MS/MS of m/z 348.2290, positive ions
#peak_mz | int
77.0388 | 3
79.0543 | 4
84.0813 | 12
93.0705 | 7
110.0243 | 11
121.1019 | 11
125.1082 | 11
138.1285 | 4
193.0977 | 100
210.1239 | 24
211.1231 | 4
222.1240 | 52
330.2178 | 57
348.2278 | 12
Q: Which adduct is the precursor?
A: [M+H]+
Q: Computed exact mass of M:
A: 347.2209
Q: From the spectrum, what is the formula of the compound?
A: C19H29N3O3
Q: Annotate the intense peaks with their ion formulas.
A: 330.2178 C19H28N3O2+; 222.1240 C11H16N3O2+; 193.0977 C10H13N2O2+
Q: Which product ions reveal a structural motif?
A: 84.0813 = tetrahydropyridinium (piperidine type)
Q: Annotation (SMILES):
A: Cc1nc(C(C)(C)C)[nH]c(=O)c1C(=O)N1CCC2(O)CCCCC2C1
Q: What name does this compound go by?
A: 5-(4a-hydroxy-decahydroisoquinoline-2-carbonyl)-2-tert-butyl-6-methyl-3,4-dihydropyrimidin-4-one
Q: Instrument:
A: Bruker timsTOF Pro 2
Q: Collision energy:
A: 20/40/60 eV combined
Q: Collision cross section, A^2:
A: 188.8
